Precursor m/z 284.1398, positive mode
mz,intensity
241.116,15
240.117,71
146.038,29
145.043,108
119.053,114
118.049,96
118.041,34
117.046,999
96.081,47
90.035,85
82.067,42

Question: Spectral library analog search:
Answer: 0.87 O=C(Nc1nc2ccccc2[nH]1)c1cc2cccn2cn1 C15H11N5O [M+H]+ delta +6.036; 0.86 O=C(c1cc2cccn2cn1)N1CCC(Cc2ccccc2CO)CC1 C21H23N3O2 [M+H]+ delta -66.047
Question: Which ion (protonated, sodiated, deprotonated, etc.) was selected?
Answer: [M+H-H2O]+
Question: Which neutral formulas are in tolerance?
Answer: C16H19N3O3 (+1.5 ppm), C12H23F3NO2P (+4.1 ppm), C11H20ClN7O (+4.3 ppm), C11H19F4N3O2 (+5.8 ppm); 31 CHNOPSFCl formulas within 10 ppm
Question: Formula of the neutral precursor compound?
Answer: C16H19N3O3
Question: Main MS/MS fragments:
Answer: 118.041 C6H4N3+, 117.046 C7H5N2+, 96.081 C6H10N+, 90.035 C6H4N+
Question: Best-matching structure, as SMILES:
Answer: Cc1nc(C(=O)N2CCCC(CCC(=O)O)C2)ccc1C#N
Question: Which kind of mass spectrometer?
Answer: Bruker timsTOF Pro 2
Question: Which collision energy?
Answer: 40 eV
Question: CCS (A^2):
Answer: 162.0
